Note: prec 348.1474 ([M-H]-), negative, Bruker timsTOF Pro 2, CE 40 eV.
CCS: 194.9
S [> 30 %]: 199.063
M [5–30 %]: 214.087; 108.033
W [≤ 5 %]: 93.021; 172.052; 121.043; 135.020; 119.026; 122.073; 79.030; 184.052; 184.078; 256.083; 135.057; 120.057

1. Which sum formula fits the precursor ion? C19H18N5O2-
2. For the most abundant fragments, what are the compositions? 172.052 C9H6N3O-, 135.020 C6H3N2O2-, 121.043 C6H5N2O-, 119.026 C6H3N2O-
3. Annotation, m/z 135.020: C6H3N2O2-
4. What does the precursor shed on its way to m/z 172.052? C10H12N2O
5. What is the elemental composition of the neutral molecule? C19H19N5O2
6. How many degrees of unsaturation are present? 13
7. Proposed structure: CN(Cc1cnccn1)C(=O)Nc1ccnc(OCc2ccccc2)c1
